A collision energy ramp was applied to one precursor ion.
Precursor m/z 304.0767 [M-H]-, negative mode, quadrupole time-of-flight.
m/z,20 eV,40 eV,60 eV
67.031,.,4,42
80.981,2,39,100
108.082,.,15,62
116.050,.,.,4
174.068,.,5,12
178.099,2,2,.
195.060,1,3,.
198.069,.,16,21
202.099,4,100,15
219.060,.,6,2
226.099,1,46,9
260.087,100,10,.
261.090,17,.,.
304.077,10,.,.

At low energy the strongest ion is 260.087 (C13H14N3OS-), but at high energy 80.981 (C4HS-) outgrows it.
fragments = 260.087 C13H14N3OS-; 80.981 C4HS-; 67.031 C3H3N2-
formula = C14H15N3O3S
smiles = O=C(O)c1csc(NC(=O)c2ccnn2CC2CCC2)c1
name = 5-[1-(cyclobutylmethyl)-1H-pyrazole-5-amido]thiophene-3-carboxylic acid
